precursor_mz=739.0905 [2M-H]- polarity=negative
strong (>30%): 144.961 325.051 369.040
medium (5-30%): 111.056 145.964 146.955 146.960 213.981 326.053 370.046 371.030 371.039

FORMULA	C16H16Cl2N2O4
FRAGMENTS	144.961 C6H3Cl2-; 111.056 C5H7N2O-
GROUPS	carboxylic acid, amide, benzene ring, piperazine, aryl chloride
NAME	1-[4-(2,3-dichlorobenzoyl)piperazine-1-carbonyl]cyclopropane-1-carboxylic acid
SMILES	O=C(c1cccc(Cl)c1Cl)N1CCN(C(=O)C2(C(=O)O)CC2)CC1
INSTRUMENT	Bruker timsTOF Pro 2
COLLISION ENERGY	40 eV
CCS	249.0
